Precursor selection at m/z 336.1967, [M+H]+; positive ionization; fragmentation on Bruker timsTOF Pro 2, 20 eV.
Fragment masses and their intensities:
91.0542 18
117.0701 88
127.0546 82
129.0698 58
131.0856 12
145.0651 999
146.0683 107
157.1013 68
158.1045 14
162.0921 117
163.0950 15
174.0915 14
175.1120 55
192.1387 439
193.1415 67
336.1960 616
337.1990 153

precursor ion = C22H26NO2+
formula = C22H25NO2
rdbe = 11
smiles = O=C(NCC1(c2ccccc2)CCOCC1)C1CC1c1ccccc1
